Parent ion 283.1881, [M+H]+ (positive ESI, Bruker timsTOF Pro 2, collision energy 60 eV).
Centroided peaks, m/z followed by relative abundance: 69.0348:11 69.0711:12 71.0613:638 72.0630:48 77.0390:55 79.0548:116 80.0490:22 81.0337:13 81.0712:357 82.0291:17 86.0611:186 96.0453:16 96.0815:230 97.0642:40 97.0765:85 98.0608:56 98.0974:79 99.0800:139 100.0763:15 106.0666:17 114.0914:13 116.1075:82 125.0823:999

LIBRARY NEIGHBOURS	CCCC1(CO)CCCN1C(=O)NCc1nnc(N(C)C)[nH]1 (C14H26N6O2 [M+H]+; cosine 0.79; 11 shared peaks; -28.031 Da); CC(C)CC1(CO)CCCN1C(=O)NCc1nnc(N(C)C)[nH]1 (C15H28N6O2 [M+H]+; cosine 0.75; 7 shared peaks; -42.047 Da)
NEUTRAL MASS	282.1804
FORMULA	C12H22N6O2
SMILES	CN(C)c1nnc(CNC(=O)N2CCCC2(C)CO)[nH]1
